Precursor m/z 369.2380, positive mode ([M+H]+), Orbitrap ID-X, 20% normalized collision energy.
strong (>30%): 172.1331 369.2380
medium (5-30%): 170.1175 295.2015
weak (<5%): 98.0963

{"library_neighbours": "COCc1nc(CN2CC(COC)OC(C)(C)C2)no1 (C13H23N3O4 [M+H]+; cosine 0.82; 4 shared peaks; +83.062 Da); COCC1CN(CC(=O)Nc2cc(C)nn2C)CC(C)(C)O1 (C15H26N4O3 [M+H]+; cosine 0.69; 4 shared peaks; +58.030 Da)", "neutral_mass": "368.2311", "formula": "C19H32N2O5", "precursor_ion": "C19H33N2O5+", "fragments": "295.2015 C16H27N2O3+, 172.1331 C9H18NO2+, 170.1175 C9H16NO2+", "name": "Perindopril", "smiles": "CCCC(NC(C)C(=O)N1C(C(=O)O)CC2CCCCC21)C(=O)OCC"}
